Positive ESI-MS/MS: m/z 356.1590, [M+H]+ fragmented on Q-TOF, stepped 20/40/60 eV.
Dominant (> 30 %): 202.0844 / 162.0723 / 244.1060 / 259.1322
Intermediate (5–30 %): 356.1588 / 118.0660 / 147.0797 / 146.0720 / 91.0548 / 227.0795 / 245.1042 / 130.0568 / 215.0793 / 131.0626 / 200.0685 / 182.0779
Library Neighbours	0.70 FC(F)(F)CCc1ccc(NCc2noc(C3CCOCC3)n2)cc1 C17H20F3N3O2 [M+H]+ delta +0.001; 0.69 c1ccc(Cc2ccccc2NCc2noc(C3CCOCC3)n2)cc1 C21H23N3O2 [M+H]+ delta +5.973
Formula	C17H20F3N3O2
Precursor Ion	C17H21F3N3O2+
Fragments	244.1060 C11H13F3N3+, 202.0844 C10H11F3N+, 200.0685 C10H9F3N+, 182.0779 C10H10F2N+, 91.0548 C7H7+
Groups	aniline nitrogen; benzene ring; trifluoromethyl
Smiles	FC(F)(F)CCc1ccccc1NCc1noc(C2CCOCC2)n1
